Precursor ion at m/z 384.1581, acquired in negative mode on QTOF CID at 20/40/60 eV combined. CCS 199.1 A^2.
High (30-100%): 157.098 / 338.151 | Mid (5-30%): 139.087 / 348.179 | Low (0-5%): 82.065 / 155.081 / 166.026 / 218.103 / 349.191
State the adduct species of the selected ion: [M+HCOO]-. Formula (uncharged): C16H22FN3O4. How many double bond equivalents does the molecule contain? 7. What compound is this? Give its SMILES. CNC(=O)CC1CN(C(=O)NCc2c(F)cccc2OC)CC1O.
